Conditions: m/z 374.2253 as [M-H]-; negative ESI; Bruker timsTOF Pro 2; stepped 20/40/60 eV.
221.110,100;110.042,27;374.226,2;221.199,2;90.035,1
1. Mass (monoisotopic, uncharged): 375.2322
2. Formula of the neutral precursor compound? C21H30FN3O2
3. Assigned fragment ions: 221.110 C12H14FN2O-, 110.042 C6H5FN-
4. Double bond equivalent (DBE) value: 8
5. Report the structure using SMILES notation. CC1CCC(CNC(=O)N2CCC(C(=O)Nc3cccc(F)c3)CC2)CC1
